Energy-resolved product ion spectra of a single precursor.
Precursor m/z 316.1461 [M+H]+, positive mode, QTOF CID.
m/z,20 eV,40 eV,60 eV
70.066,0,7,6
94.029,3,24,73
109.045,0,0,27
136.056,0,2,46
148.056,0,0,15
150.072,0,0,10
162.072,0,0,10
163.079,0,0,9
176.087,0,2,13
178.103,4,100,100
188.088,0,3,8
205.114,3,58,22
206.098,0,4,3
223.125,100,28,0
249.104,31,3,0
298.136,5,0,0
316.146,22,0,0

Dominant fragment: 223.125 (C12H16FN2O+) at low energy, 178.103 (C11H13FN+) at high energy.
Top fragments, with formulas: 249.104 C13H14FN2O2+; 223.125 C12H16FN2O+; 205.114 C12H14FN2+; 178.103 C11H13FN+; 176.087 C11H11FN+; 162.072 C10H9FN+; 150.072 C9H9FN+; 148.056 C9H7FN+. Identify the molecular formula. C17H18FN3O2. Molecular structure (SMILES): Cc1cc(F)ccc1N1CCCC(NC(=O)c2ccc[nH]2)C1=O.
